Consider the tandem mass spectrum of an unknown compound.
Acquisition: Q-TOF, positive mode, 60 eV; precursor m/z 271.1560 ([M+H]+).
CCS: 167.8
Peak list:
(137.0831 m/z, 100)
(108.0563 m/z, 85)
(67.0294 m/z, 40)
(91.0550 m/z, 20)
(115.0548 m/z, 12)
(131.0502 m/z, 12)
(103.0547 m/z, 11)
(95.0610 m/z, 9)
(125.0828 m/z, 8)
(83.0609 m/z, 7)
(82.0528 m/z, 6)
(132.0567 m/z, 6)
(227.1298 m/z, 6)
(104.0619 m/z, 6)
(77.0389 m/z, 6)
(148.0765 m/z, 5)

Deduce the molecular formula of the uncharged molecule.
C15H18N4O
Which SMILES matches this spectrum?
COc1ccc2c(c1)CN(c1cc(C)nc(N)n1)CC2
